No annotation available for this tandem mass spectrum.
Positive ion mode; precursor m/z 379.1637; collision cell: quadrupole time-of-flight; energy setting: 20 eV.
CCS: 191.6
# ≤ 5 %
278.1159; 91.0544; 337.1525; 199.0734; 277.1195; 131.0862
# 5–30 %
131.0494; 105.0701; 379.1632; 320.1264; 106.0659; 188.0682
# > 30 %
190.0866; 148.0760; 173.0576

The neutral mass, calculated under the [M+H]+ assumption, is 379.1637 - 1.0073 = 378.1564 Da.
formula_candidates=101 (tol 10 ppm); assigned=C20H21F3N2O2; error=+2.4 ppm; rdbe=10
Main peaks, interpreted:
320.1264 C18H17F3NO+, loss of C2H5NO
278.1159 C16H15F3N+, loss of C4H7NO2
190.0866 C11H12NO2+, loss of C9H10F3N
188.0682 C9H9F3N+, loss of C11H13NO2
173.0576 C9H8F3+, loss of C11H14N2O2
148.0760 C9H10NO+, loss of C11H12F3NO
131.0494 C9H7O+, loss of C11H15F3N2O
105.0701 C8H9+, loss of C12H13F3N2O2
91.0544 C7H7+, loss of C13H15F3N2O2; benzyl/tropylium
We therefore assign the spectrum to CC(=O)NC(CC(=O)NC(C)c1cccc(C(F)(F)F)c1)c1ccccc1, a compound of formula C20H21F3N2O2.
